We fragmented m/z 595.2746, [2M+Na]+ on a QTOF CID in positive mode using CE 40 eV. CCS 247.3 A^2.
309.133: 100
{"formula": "C15H18N4O2"}
